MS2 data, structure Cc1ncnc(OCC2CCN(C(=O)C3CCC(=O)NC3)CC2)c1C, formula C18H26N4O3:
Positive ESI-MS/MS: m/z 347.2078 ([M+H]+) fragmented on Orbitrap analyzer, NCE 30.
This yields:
98.096 100 C6H12N+
125.071 9 C6H9N2O+
223.144 59 C12H19N2O2+
